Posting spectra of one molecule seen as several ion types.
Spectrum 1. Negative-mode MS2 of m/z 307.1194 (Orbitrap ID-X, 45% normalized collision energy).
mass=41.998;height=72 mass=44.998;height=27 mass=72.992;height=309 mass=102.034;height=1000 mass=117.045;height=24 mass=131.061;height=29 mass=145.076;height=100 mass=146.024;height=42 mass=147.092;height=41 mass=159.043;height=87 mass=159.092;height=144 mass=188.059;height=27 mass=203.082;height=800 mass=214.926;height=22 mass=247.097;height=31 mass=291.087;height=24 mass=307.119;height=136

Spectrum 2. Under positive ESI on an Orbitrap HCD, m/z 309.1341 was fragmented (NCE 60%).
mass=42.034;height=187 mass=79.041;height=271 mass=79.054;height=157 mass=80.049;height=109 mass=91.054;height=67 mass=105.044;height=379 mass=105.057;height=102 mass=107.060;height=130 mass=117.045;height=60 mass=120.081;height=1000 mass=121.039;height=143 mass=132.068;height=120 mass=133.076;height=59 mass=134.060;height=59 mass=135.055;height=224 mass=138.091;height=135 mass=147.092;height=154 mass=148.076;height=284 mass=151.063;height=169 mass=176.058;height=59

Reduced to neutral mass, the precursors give 308.1267 from 307.1194 as [M-H]-, 308.1268 from 309.1341 as [M+H]+.
Which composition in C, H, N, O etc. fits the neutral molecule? C17H16N4O2
Which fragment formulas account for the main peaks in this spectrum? from the [M-H]- precursor, 159.043 C8H5N3O-; 147.092 C9H11N2-; 145.076 C9H9N2-; 102.034 C7H4N-; 41.998 CNO-
Please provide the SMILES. CN(C)c1cccc(C(=O)Nc2cc(-c3cccnc3)no2)c1
Common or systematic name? 3-(DIMETHYLAMINO)-N-[3-(PYRIDIN-3-YL)-1,2-OXAZOL-5-YL]BENZAMIDE
